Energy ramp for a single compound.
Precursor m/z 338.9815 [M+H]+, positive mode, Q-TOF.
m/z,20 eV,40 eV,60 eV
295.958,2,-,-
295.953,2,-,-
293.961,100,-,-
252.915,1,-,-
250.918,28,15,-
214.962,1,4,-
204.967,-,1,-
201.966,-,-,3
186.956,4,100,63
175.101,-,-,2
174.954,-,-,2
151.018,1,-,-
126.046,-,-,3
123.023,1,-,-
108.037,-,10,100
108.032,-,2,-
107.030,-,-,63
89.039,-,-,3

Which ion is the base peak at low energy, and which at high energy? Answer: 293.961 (C9H10BrFNO2S+) and 108.037 (C7H5F+), respectively.
fragments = 293.961 C9H10BrFNO2S+, 250.918 C7H5BrFO2S+, 186.956 C7H5BrF+, 108.037 C7H5F+, 107.030 C7H4F+
formula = C10H12BrFN2O3S
smiles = Cc1cc(F)c(Br)cc1S(=O)(=O)NC(C)C(N)=O
name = (2S)-2-(5-bromo-4-fluoro-2-methylbenzenesulfonamido)propanamide
